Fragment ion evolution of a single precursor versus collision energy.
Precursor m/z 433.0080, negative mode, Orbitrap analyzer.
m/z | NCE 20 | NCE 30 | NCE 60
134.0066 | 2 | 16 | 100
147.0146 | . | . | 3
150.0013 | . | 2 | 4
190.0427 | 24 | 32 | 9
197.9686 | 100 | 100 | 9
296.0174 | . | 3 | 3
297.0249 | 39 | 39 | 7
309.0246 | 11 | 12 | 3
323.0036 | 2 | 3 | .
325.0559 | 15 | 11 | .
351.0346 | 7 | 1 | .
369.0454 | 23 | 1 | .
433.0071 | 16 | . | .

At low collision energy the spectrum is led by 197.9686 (C7H4NO2S2-); at high energy, 134.0066 (C7H4NS-) takes over.
Determine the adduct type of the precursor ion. [M-H]-. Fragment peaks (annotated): 197.9686 C7H4NO2S2-, 190.0427 C11H9ClN-, 134.0066 C7H4NS-. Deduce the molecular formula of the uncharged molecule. C19H15ClN2O4S2. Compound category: Benzothiazoles. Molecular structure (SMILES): O=C(O)CCCc1cc2cc(Cl)ccc2n1S(=O)(=O)c1ccc2ncsc2c1. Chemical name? Lanifibranor.
